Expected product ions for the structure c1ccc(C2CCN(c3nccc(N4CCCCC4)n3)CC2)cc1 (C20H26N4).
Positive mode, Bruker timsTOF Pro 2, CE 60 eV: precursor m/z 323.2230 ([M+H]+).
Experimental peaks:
High: m/z 162.1037 [C9H12N3+] 191.1300 [C10H15N4+] 217.1455 [C12H17N4+]
Mid: m/z 91.0550 [C7H7+] 108.0574 [C5H6N3+] 115.0552 [C9H7+] 117.0705 [C9H9+] 119.0617 [C7H7N2+] 134.0725 [C7H8N3+] 135.0691 [C6H7N4+] 137.1086 145.0770 [C9H9N2+] 149.0833 [C7H9N4+] 177.1149 [C9H13N4+] 293.1772 [C18H21N4+] 323.2242 [C20H27N4+]
CCS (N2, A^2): 186.6
